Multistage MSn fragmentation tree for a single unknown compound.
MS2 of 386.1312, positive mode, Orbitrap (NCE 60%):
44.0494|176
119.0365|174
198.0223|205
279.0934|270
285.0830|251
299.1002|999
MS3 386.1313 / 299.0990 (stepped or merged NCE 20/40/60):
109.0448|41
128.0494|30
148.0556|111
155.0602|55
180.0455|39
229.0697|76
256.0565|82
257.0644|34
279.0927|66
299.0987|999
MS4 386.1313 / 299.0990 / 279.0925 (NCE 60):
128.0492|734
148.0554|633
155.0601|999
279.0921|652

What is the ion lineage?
C20H18F2N3O3+, minus C3H5NO2 gives C17H13F2N2O+, minus FH gives C17H12FN2O+
1. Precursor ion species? [M+H]+
2. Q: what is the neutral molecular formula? C20H17F2N3O3
3. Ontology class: Phenylquinolines
4. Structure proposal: O=C(O)c1cn(-c2ccc(F)cc2)c2cc(N3CCNCC3)c(F)cc2c1=O
5. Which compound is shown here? Sarafloxacin
